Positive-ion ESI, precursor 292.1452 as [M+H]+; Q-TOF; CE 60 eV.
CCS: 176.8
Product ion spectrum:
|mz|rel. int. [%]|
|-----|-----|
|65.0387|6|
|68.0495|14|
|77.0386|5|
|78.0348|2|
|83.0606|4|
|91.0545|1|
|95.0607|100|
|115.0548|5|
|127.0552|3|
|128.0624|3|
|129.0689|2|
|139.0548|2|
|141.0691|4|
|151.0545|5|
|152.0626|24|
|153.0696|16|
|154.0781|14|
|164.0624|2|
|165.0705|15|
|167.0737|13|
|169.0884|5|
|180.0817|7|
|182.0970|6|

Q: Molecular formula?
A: C18H17N3O
Q: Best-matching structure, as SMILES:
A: Cc1cnn(CC(=O)Nc2ccc(-c3ccccc3)cc2)c1
